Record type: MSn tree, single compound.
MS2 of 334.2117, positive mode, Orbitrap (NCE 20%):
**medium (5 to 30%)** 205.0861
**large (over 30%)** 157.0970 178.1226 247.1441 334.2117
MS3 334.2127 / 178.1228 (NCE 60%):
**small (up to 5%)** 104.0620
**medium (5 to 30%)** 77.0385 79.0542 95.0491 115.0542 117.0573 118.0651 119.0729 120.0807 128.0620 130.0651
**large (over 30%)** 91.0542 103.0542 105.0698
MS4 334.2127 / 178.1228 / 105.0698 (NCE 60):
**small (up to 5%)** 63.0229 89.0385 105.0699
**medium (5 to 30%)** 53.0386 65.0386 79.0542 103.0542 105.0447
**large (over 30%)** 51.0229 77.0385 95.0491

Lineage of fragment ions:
C18H28N3O3+, minus C7H12N2O2 gives C11H16NO+, minus C3H7NO gives C8H9+
1. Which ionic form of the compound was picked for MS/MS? [M+H]+
2. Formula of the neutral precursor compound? C18H27N3O3
3. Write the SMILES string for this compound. O=C(NCCN1CCOCC1)N1CCCOC(c2ccccc2)C1
